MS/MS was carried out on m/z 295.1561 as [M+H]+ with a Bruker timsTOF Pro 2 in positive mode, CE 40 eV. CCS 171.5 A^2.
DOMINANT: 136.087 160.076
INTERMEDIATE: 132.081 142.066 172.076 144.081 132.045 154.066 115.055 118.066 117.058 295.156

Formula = C17H18N4O
Groups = lactam, aniline nitrogen, benzene ring, pyrrolidine, pyrimidine
Smiles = O=C1Nc2ccccc2C12CCN(c1ncc(C)c(C)n1)C2
